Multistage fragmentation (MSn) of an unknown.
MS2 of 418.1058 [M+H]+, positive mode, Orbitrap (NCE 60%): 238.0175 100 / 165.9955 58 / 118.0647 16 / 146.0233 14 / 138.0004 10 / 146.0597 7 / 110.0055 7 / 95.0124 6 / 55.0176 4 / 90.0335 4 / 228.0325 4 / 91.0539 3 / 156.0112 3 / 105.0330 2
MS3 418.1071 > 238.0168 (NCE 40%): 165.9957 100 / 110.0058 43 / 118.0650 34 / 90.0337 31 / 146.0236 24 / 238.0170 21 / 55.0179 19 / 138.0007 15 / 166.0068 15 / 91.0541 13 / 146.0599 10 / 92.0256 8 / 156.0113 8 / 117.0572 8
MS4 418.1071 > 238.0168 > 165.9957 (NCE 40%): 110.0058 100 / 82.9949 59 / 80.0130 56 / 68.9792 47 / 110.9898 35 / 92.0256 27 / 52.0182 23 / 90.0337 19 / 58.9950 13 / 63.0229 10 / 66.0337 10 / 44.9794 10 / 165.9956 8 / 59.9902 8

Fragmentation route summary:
C19H20N3O6S+ -(C9H12N2O2)-> C10H8NO4S+ -(C3H4O2)-> C7H4NO2S+
- From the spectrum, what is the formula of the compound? C19H19N3O6S
- So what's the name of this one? 2-(3-{[4-(2-furoyl)-1-piperazinyl]carbonyl}phenyl)-3-isothiazolidinone 1,1-dioxide
- Enter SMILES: O=C(c1cccc(N2C(=O)CCS2(=O)=O)c1)N1CCN(C(=O)c2ccco2)CC1
